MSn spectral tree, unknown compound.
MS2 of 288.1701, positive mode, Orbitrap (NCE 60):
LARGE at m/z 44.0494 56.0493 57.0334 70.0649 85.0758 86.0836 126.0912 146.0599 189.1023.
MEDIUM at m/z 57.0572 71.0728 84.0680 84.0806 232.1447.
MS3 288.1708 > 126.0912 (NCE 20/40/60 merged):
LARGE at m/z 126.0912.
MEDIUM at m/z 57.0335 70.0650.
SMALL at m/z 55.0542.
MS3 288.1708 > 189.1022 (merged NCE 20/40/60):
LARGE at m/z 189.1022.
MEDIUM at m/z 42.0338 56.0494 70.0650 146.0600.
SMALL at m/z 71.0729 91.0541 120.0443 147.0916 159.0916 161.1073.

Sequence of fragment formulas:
C16H22N3O2+ -(C9H10N2O)-> C7H12NO+
C16H22N3O2+ -(C5H9NO)-> C11H13N2O+
adduct	[M+H]+
formula	C16H21N3O2
smiles	CCC(=O)N1CCN(CCOc2ccccc2C#N)CC1
